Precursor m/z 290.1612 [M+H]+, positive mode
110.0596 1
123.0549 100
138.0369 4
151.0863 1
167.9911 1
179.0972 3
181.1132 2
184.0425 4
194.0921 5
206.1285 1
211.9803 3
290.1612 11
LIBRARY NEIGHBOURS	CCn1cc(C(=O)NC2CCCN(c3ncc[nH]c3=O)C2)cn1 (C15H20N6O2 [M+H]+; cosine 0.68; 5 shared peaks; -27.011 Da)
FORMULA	C14H19N5O2
FRAGMENTS	194.0921 C9H12N3O2+, 123.0549 C6H7N2O+
GROUPS	amide; piperidine; pyrazole
SMILES	Cc1cc(C(=O)N2CCC(c3nc(C)no3)CC2)n(C)n1
INSTRUMENT	Orbitrap ID-X
COLLISION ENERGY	30% (normalized)
